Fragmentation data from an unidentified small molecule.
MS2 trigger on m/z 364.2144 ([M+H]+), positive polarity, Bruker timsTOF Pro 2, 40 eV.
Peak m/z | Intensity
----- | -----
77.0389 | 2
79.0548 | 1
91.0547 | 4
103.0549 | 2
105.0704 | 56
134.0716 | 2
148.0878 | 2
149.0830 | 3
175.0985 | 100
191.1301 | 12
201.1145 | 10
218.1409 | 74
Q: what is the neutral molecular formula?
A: C21H25N5O
Q: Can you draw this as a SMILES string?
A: c1(C(C)CC(=O)N2CCN(c3nnc(C)c(C)c3C#N)CC2)ccccc1
Q: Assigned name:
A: 5,6-dimethyl-3-[4-(3-phenylbutanoyl)piperazin-1-yl]pyridazine-4-carbonitrile
